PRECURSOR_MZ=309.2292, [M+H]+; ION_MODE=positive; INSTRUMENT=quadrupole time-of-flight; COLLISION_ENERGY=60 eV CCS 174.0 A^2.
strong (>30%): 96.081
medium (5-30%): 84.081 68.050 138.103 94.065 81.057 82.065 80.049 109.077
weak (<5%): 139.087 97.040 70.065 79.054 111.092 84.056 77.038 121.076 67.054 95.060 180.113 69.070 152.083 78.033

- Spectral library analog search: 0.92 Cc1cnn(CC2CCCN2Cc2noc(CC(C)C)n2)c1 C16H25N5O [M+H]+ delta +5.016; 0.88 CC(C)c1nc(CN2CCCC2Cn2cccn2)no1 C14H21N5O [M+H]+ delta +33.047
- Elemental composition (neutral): C16H28N4O2
- Exercise: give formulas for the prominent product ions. 96.081 C6H10N+, 84.081 C5H10N+, 68.050 C4H6N+
- Indicative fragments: 84.081 = tetrahydropyridinium (piperidine type)
- Translate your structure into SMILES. C1CCCCC1(O)CNC1CCCN(Cc2noc(C)n2)C1
